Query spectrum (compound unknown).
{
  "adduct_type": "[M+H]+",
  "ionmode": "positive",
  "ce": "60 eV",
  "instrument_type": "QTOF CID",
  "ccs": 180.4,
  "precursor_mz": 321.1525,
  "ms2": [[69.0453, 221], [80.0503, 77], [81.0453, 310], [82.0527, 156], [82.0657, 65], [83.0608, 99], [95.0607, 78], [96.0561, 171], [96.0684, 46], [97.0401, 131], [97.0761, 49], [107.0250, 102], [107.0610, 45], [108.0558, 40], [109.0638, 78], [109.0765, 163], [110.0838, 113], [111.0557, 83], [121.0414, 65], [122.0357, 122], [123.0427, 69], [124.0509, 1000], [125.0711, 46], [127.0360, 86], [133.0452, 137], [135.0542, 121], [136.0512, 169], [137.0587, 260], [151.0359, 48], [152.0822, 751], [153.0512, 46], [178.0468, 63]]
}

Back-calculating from [M+H]+, 321.1525 - 1.0073 yields a neutral mass of 320.1452 Da.
Of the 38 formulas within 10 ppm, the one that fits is C16H18F2N4O (+1.1 ppm, RDBE 9).
Fragment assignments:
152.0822 C7H10N3O+, loss of C9H9F2N
137.0587 C6H7N3O+, loss of C10H12F2N
124.0509 C5H6N3O+, loss of C11H13F2N
96.0561 C4H6N3+, loss of C12H13F2NO
69.0453 C3H5N2+, loss of C13H14F2N2O
Cleavage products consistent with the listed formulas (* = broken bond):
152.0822 *C(=O)Nc1cn(C)nc1CC
124.0509 *C(=O)Nc1cn(C)nc1*
96.0561 *Nc1cn(C)nc1*
Solution: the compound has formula C16H18F2N4O and SMILES CCc1nn(C)cc1NC(=O)N1CCc2c(F)ccc(F)c2C1.
